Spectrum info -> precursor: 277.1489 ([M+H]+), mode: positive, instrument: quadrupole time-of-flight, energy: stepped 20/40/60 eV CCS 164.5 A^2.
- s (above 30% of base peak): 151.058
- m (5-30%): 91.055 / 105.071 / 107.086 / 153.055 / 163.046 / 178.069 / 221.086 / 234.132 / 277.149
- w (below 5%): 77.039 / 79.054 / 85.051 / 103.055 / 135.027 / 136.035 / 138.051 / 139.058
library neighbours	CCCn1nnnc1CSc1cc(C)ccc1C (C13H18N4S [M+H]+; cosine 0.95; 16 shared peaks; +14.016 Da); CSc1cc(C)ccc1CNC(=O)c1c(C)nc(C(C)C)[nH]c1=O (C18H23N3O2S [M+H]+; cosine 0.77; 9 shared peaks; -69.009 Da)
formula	C14H20N4S
diagnostic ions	77.039 = phenyl
groups	thioether; benzene ring
smiles	CCCCn1nnnc1CSc1ccc(C)c(C)c1
